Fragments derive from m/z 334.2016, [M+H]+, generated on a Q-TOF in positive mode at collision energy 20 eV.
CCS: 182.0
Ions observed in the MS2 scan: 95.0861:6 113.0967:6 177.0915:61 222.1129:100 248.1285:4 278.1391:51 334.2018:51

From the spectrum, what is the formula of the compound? C19H27NO4
Any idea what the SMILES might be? CC1(C)CC(NC(=O)C(C)(C)c2ccc3c(c2)OCCO3)CCO1
